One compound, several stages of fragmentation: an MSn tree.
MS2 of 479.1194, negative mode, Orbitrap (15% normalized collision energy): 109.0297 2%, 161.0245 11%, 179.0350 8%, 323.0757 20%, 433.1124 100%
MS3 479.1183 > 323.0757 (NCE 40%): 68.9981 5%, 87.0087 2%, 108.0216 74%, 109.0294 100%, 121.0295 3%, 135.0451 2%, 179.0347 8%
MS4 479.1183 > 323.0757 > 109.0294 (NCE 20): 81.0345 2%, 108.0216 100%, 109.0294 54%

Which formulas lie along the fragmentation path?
C22H23O12- -(C7H8O4)-> C15H15O8- -(C9H10O6)-> C6H5O2-
Q: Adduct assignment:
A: [M+HCOO]-
Q: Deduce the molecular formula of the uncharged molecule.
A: C21H22O10
Q: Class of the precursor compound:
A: Saccharolipids
Q: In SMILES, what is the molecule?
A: O=C1C=CC(O)(C=CC(=O)OCC2OC(Oc3ccc(O)cc3)C(O)C(O)C2O)C=C1
Q: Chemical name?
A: Robustaside D
